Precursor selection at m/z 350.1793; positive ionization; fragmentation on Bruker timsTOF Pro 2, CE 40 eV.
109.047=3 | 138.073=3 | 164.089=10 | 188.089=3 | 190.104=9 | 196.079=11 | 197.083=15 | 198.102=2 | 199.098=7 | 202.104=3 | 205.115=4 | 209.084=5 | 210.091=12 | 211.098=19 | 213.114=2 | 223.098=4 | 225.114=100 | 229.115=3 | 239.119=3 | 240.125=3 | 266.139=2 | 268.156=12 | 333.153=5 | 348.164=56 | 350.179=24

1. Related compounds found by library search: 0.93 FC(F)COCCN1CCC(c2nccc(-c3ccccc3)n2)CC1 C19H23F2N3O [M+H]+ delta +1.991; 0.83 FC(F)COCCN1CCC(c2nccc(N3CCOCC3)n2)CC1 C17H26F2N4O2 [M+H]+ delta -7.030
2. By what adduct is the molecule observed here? [M+H]+
3. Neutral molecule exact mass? 349.1714
4. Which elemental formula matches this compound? C17H21F2N5O
5. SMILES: FC(F)COCCN1CCC(c2nccc(-c3cncnc3)n2)CC1
